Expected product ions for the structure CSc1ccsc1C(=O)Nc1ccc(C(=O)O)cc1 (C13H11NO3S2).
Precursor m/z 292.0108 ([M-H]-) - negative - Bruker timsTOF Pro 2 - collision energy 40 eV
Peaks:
232.9952 14 C11H7NOS2-
162.0191 2 C8H4NO3-
140.0483 3
128.9819 3
118.0304 81 C7H4NO-
114.9676 7 C4H3S2-
113.9595 2 C4H2S2-
92.0568 2
92.0503 3 C6H6N-
82.9966 100 C4H3S-
